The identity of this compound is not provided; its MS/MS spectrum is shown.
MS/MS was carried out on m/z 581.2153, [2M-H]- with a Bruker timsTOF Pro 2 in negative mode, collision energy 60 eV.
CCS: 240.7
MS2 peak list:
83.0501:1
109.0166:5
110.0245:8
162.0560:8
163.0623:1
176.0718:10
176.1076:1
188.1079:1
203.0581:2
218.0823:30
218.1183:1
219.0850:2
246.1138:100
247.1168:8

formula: C15H17NO5
name: 5-({4-oxaspiro[bicyclo[3.2.0]heptane-6,1'-cyclobutan]-7-yl}carbamoyl)furan-2-carboxylic acid
smiles: O=C(O)c1ccc(C(=O)NC2C3CCOC3C23CCC3)o1
